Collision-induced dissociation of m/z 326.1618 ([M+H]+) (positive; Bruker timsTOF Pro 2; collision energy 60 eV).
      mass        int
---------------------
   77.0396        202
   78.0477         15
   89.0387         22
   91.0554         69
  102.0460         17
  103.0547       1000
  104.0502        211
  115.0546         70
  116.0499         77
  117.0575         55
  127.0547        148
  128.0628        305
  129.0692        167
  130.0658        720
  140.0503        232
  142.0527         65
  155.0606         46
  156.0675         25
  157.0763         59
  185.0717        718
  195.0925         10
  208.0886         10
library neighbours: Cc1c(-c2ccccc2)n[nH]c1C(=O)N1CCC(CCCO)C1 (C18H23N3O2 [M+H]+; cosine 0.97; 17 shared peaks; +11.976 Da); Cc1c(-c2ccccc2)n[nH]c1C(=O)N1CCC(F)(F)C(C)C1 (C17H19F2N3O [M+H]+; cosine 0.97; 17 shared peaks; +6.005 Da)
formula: C17H19N5O2
precursor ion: C17H20N5O2+
fragments: 157.0763 C10H9N2+, 155.0606 C10H7N2+, 142.0527 C9H6N2+, 140.0503 C10H6N+, 77.0396 C6H5+
smiles: CC(=O)NC(C)(C)c1noc(-c2[nH]nc(-c3ccccc3)c2C)n1
